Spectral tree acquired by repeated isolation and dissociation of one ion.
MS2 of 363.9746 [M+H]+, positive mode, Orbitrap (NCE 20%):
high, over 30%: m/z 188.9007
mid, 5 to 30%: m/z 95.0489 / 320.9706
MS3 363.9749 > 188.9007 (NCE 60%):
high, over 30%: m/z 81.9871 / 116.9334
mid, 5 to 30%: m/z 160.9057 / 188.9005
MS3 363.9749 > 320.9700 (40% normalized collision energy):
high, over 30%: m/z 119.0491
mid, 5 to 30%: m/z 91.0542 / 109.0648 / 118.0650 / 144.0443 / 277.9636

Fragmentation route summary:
C14H11BrN3O2S+ -(C9H9N3O)-> C5H2BrOS+
C14H11BrN3O2S+ -(CHNO)-> C13H10BrN2OS+
FORMULA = C14H10BrN3O2S
NAME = KKL-10
SMILES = Cc1ccc(-c2nnc(NC(=O)c3ccc(Br)s3)o2)cc1
